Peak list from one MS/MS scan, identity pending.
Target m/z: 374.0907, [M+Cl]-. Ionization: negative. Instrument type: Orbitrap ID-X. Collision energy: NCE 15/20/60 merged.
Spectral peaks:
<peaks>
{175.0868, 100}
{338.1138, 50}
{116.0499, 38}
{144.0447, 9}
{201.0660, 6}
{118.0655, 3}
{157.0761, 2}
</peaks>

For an [M+Cl]- ion, the uncharged species has mass 374.0907 - 34.9694 = 339.1213 Da.
Neutral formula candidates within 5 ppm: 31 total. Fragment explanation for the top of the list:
C16H19F2N3OS -1.2 ppm, 100%
C18H17N3O4 -1.8 ppm, 100%
C11H17N9O2S -3.8 ppm, 100%
Parsimony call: C18H17N3O4 (-1.8 ppm, RDBE 12) beats C11H17N9O2S, which covers the fragments equally but needs more heteroatom kinds.
Product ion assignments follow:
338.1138 C18H16N3O4-, loss of hydrogen chloride (ClH)
201.0660 C11H9N2O2-, loss of C7H8ClNO2
175.0868 C10H11N2O-, loss of C8H6ClNO3
144.0447 C9H6NO-, loss of C9H11ClN2O3
118.0655 C8H8N-, loss of C10H9ClN2O4
116.0499 C8H6N-, loss of C10H11ClN2O4
Conclusion: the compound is CNC(=O)C1Cc2ccccc2N1C(=O)Nc1ccc2c(c1)OCO2, formula C18H17N3O4.
